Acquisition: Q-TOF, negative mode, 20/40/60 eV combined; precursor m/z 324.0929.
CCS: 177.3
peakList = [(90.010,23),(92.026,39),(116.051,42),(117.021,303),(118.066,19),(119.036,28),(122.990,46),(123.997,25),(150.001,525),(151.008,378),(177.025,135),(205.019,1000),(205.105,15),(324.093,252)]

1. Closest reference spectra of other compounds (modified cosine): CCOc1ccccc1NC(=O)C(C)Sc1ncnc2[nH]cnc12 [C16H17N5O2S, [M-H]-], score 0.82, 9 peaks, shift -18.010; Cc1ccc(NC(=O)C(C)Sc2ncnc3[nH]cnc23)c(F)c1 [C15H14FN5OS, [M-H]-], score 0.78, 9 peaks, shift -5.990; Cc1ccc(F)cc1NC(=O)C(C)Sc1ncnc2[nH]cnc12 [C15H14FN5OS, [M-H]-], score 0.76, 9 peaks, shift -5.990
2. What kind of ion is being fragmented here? [M-H]-
3. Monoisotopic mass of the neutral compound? 325.0997
4. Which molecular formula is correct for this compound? C16H15N5OS
5. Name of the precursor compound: 1-(2,3-dihydro-1H-indol-1-yl)-2-(9H-purin-6-ylsulfanyl)propan-1-one
6. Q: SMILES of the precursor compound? n1c[nH]c2ncnc(SC(C)C(=O)N3CCc4ccccc43)c12
